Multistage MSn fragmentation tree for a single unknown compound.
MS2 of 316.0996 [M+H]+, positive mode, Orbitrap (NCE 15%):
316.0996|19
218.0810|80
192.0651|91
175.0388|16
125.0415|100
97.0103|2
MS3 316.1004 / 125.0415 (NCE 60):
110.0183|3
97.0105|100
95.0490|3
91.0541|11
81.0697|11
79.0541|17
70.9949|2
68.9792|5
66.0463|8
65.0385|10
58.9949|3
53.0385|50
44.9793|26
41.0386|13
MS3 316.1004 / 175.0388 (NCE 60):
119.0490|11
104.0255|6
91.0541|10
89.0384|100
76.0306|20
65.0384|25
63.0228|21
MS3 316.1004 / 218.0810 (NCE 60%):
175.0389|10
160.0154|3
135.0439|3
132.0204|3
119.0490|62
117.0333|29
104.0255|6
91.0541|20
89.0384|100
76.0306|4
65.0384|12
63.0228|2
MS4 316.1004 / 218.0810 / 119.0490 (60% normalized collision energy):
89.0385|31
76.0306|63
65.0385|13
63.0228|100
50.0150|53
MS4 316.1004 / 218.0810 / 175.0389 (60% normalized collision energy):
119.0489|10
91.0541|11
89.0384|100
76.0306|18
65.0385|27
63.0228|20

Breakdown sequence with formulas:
C17H18NO3S+, minus C10H9NO3 gives C7H9S+
C17H18NO3S+, minus C7H11NS gives C10H7O3+
C17H18NO3S+, minus C5H6S gives C12H12NO3+, minus C4H5NO2 gives C8H7O+
C17H18NO3S+, minus C5H6S gives C12H12NO3+, minus C2H5N gives C10H7O3+
Best-fit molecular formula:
C17H17NO3S
Elucidated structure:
s1cccc1CC(C)NC(=O)c1cc2cccc(OC)c2o1
